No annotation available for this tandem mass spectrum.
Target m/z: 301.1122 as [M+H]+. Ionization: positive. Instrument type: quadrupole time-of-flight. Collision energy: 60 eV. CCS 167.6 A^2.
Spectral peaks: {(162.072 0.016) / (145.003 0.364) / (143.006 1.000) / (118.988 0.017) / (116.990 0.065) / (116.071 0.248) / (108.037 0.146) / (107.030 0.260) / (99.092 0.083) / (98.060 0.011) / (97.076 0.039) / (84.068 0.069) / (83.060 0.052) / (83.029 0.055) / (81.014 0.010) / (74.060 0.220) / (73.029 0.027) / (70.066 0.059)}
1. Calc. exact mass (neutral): 300.1041
2. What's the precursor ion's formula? C14H19ClFN2O2+
3. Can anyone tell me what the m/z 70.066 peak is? C4H8N+
4. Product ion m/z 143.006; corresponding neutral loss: C7H14N2O2
5. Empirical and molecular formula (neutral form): C14H18ClFN2O2
6. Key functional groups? carboxylic acid; tertiary amine; benzene ring; piperazine; aryl fluoride; aryl chloride
7. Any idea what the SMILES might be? O=C(O)CCN1CCN(Cc2c(F)cccc2Cl)CC1
